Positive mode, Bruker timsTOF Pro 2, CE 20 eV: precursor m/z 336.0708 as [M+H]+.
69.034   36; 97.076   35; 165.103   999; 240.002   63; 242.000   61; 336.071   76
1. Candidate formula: C15H18BrN3O
2. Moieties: amide; benzene ring; pyrazole; aryl bromide
3. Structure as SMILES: Cc1cc(C)n(CC(C)C(=O)Nc2ccccc2Br)n1
